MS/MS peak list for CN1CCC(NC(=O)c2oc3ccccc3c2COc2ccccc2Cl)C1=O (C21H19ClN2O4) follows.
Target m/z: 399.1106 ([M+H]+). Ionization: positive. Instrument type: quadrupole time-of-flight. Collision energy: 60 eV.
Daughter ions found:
105.076 55
151.021 87
165.072 170
165.076 195
168.060 26
175.132 24
183.048 35
194.070 58
194.076 308
204.055 174
205.064 730 C15H9O+
221.056 148
221.061 588 C15H9O2+
222.069 265
223.073 213
249.055 215 C16H9O3+
249.072 208
249.080 106
250.060 999
251.032 58
